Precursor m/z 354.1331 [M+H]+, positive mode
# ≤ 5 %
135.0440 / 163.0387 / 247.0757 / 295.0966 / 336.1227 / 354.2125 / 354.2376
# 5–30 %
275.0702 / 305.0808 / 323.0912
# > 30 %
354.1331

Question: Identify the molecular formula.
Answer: C20H19NO5
Question: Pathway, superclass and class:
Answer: Alkaloids / Tyrosine alkaloids
Question: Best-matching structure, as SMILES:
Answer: CN1Cc2c(ccc3c2OCO3)C2C(O)Cc3cc4c(cc3C21)OCO4
Question: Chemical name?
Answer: Chelidonine
Question: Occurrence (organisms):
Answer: Chelidonium majus, Stylophorum diphyllum and 10 more
Question: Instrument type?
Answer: Orbitrap ID-X
Question: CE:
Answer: NCE 20
